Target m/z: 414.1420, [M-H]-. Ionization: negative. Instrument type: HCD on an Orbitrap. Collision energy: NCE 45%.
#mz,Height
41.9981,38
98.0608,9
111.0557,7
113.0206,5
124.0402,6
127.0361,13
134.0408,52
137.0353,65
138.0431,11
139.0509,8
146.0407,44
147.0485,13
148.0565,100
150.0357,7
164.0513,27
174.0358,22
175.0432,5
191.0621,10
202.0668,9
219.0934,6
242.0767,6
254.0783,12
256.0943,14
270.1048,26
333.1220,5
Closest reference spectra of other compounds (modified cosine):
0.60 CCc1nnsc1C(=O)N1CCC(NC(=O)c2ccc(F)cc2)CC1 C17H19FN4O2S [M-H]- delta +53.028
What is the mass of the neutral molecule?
415.1508
Suggest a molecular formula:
C22H20F3N3O2
MS2 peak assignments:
148.0565 C9H7FN-, 137.0353 C6H5N2O2-, 134.0408 C8H5FN-
Predicted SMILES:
O=C(Cc1c[nH]c2ccc(F)cc12)NC1CCCN(Cc2ccc(F)cc2F)C1=O
